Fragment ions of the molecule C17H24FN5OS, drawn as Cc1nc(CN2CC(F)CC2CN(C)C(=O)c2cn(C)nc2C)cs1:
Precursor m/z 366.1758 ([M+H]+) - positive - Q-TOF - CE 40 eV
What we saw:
30-100%: 123.056; 112.022
5-30%: 213.086
0-5%: 193.080; 70.995; 100.022
Ion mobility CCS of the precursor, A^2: 184.6
